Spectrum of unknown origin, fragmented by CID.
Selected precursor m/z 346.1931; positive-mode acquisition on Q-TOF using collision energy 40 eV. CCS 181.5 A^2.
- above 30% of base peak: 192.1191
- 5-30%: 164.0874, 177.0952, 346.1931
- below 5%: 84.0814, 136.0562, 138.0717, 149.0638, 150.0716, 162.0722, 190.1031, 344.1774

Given [M+H]+, one obtains M = 346.1931 - 1.0073 = 345.1858 Da.
Accurate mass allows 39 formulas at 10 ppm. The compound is C19H24FN3O2 (+1.6 ppm, 9 rings plus double bonds).
Explained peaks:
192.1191 C12H15FN+, loss of C7H10N2O2
177.0952 C11H12FN+, loss of C8H13N2O2
164.0874 C10H11FN+, loss of C9H14N2O2
136.0562 C8H7FN+, loss of C11H18N2O2
Which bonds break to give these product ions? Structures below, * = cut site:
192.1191 *C1CCCN(c2ccc(F)cc2C)C1
177.0952 *c1cc(F)ccc1N1CCCC(*)C1
Output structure Cc1cc(F)ccc1N1CCCC(N2C(=O)NC3(CCCC3)C2=O)C1, formula C19H24FN3O2.
